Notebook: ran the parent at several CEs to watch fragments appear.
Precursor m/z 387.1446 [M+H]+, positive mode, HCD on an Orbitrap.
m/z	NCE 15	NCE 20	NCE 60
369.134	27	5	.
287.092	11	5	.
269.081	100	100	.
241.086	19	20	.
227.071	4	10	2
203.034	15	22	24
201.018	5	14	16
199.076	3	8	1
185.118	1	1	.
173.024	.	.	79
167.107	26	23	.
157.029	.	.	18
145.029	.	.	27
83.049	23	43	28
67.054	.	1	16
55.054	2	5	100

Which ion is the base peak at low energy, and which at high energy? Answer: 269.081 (C16H13O4+) and 55.054 (C4H7+), respectively.
Product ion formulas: 369.134 C21H21O6+; 287.092 C16H15O5+; 269.081 C16H13O4+; 241.086 C15H13O3+; 227.071 C14H11O3+; 203.034 C11H7O4+; 201.018 C11H5O4+; 173.024 C10H5O3+. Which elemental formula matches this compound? C21H22O7. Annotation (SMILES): CC=C(C)C(=O)OC(C)(C)C(O)COc1c2occc2cc2ccc(=O)oc12. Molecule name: [3-hydroxy-2-methyl-4-(7-oxofuro[3,2-g]chromen-9-yl)oxybutan-2-yl] (Z)-2-methylbut-2-enoate.
